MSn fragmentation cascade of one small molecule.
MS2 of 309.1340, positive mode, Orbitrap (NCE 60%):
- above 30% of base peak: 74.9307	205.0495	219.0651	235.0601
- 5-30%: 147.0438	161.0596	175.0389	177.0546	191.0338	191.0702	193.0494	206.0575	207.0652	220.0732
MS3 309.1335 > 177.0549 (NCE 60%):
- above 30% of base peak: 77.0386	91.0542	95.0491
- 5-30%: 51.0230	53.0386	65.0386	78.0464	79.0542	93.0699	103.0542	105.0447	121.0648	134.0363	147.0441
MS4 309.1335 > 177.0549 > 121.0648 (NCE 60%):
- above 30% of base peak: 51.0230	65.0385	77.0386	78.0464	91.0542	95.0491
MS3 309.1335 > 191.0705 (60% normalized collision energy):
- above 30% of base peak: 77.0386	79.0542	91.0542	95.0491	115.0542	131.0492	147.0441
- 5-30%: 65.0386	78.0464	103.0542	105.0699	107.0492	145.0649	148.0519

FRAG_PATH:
C16H21O6+ -(C6H12O3)-> C10H9O3+ -(C2O2)-> C8H9O+
C16H21O6+ -(C5H10O3)-> C11H11O3+
Which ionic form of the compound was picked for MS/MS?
[M+H]+
What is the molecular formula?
C16H20O6
Biosynthetic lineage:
Shikimates and Phenylpropanoids > Coumarins > Simple coumarins
SMILES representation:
COc1cc2oc(=O)ccc2c(OC)c1CC(O)C(C)(C)O
Substance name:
Ent-toddalolactone
Organisms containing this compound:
Toddalia asiatica
